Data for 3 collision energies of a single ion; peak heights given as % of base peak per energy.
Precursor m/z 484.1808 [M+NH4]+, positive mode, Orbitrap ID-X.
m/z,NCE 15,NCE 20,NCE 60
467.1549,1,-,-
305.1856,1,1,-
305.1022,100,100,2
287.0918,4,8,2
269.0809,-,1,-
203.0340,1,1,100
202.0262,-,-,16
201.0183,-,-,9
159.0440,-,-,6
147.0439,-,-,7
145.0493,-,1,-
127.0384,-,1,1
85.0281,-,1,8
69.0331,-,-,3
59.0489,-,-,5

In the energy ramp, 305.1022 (C16H17O6+) starts as the base peak and 203.0340 (C11H7O4+) ends as it.
- Interpreted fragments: 305.1022 C16H17O6+, 203.0340 C11H7O4+, 202.0262 C11H6O4+
- Which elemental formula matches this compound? C22H26O11
- SMILES: CC(C)(OC1OC(CO)C(O)C(O)C1O)C(O)COc1c2ccoc2cc2oc(=O)ccc12
- Where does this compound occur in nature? Prangos pabularia
